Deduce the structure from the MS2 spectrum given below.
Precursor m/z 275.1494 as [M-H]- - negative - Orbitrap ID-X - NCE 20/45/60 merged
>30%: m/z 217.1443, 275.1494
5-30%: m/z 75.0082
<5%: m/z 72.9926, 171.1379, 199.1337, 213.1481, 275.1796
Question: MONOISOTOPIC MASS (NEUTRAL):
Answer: 276.1573
Question: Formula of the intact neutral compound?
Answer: C13H24O6
Question: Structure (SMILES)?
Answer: O=C(O)COCCCCCCCCCOCC(=O)O
